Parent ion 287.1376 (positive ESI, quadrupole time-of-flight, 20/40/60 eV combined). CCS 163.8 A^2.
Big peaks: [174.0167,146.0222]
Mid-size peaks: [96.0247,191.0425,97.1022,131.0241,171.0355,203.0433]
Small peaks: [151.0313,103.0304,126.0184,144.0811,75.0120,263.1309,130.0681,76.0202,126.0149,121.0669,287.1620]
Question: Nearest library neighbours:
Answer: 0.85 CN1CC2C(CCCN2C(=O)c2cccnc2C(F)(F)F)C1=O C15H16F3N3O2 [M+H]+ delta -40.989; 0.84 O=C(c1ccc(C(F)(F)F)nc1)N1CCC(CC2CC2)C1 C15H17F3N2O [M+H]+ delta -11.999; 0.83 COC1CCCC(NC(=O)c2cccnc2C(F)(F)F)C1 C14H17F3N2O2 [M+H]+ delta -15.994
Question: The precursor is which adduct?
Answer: [M+H-H2O]+
Question: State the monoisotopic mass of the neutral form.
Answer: 304.1399
Question: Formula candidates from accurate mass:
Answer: C11H20F4N2O3 (-0.4 ppm), C13H24ClF3O2 (-2.6 ppm), C14H19F3N2O2 (+3.4 ppm), C17H16N6 (-9.1 ppm); 30 CHNOPSFCl formulas within 10 ppm
Question: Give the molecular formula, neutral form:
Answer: C14H19F3N2O2
Question: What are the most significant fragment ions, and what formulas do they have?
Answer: 191.0425 C7H6F3N2O+, 174.0167 C7H3F3NO+, 146.0222 C6H3F3N+, 131.0241 C7H3N2O+, 97.1022 C7H13+
Question: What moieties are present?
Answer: amide; alcohol; pyridine; trifluoromethyl
Question: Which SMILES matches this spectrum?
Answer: CCC(C)(CNC(=O)c1cccnc1C(F)(F)F)C(C)O
